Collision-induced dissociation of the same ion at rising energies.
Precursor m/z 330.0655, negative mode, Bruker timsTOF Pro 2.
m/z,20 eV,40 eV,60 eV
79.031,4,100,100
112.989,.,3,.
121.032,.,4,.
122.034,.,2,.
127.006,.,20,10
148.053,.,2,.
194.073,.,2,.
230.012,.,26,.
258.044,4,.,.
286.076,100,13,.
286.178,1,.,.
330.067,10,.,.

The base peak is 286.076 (C15H13ClN3O-) when the collision energy is low and 79.031 (C4H3N2-) when it is high.
Which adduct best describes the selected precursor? [M-H]-
What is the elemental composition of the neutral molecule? C16H14ClN3O3
Translate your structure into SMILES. O=C(O)c1cnc(C(=O)NC2(c3ccccc3Cl)CCC2)cn1
